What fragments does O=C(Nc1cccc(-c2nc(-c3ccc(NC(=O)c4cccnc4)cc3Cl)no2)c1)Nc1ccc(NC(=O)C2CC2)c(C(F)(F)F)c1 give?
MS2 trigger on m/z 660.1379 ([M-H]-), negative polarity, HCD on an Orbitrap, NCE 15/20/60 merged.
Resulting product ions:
peak 183.0556 11 [C11H7N2O-]; peak 191.9962 58 [C8H3ClN3O-]; peak 201.0272 13; peak 243.0740 67; peak 269.0532 72; peak 270.0303 20; peak 390.0750 43; peak 416.0540 100
